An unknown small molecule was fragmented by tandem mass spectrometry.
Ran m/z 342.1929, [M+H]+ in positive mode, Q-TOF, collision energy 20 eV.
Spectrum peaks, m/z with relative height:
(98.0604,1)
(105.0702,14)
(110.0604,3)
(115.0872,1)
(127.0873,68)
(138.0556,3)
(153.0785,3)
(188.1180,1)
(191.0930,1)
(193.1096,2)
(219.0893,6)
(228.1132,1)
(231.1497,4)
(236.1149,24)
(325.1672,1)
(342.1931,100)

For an [M+H]+ ion, the uncharged species has mass 342.1929 - 1.0073 = 341.1856 Da.
Searched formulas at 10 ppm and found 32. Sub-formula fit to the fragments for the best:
C18H23N5O2 +1.3 ppm, 100%
C15H24FN5O3 -2.0 ppm, 99%
C16H28N3O3P -3.5 ppm, 99%
C17H28ClN3O2 -4.0 ppm, 96%
The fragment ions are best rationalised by C18H23N5O2 (delta +1.3 ppm, RDBE 10).
Working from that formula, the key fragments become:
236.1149 C10H14N5O2+, loss of C8H10
219.0893 C10H11N4O2+, loss of C8H13N
127.0873 C6H11N2O+, loss of C12H13N3O
105.0702 C8H9+, loss of C10H15N5O2
Substructures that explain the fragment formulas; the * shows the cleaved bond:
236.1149 *n1[nH]ccc1=NC(=O)CN1CCC(C(N)=O)C1
219.0893 *C(=O)C1CCN(CC(=O)N=c2cc[nH]n2*)C1
127.0873 *CN1CCC(C(N)=O)C1
105.0702 *Cc1cccc(C)c1
Identification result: 1-[({2-[(3-methylphenyl)methyl]-2,3-dihydro-1H-pyrazol-3-ylidene}carbamoyl)methyl]pyrrolidine-3-carboxamide (C18H23N5O2) with SMILES Cc1cccc(Cn2[nH]ccc2=NC(=O)CN2CCC(C(N)=O)C2)c1.
